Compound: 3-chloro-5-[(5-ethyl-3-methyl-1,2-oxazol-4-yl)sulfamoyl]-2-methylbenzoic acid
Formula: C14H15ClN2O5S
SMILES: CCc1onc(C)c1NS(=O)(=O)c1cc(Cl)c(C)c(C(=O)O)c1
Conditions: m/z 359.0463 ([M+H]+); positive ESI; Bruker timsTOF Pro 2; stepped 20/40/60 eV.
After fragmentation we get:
strong (>30%): 216.9720 [C8H6ClO3S+] 126.0798 [C6H10N2O+] 77.0394 [C6H5+]
medium (5-30%): 69.0451 [C3H5N2+] 113.0148 [C6H6Cl+] 111.0565 [C5H7N2O+] 359.0505 [C14H16ClN2O5S+]
